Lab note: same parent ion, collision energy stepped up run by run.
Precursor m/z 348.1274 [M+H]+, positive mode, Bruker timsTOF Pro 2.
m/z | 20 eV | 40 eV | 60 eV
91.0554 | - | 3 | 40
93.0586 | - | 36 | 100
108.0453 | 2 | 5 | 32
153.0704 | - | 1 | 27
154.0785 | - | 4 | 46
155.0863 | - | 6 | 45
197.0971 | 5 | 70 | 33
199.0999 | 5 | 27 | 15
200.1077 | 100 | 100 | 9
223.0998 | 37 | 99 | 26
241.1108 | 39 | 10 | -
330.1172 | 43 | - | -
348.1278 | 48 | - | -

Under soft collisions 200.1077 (C13H14NO+) leads; under hard collisions 93.0586 (C6H7N+) leads.
{"fragments": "330.1172 C18H20NO3S+, 241.1108 C15H15NO2+, 200.1077 C13H14NO+, 155.0863 C12H11+, 154.0785 C12H10+, 153.0704 C12H9+, 108.0453 C6H6NO+, 93.0586 C6H7N+", "formula": "C18H21NO4S", "smiles": "CCCS(=O)(=O)CC(=O)Nc1ccc(Oc2ccc(C)cc2)cc1"}
